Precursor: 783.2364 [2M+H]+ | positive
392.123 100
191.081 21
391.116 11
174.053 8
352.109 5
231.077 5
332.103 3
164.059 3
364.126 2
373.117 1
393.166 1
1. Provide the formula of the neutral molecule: C19H16F3N3O3
2. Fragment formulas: 231.077 C12H11N2O3+; 191.081 C10H11N2O2+; 174.053 C8H7F3N+
3. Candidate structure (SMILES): O1CC(=O)Nc2ccc(NC3CCN(c4ccccc4C(F)(F)F)C3=O)cc21
4. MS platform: Bruker timsTOF Pro 2
5. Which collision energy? 40 eV
6. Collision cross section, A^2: 259.4
